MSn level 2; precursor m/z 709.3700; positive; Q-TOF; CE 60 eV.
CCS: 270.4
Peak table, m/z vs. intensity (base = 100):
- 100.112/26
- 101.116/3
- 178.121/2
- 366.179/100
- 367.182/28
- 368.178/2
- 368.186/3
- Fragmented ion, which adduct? [2M+Na]+
- Which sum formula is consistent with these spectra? C19H25N3O3
- Key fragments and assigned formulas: 366.179 C19H25N3NaO3+, 100.112 C6H14N+
- Output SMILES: CC(OC(=O)c1cnn(-c2ccccc2)c1)C(=O)N(C(C)C)C(C)C
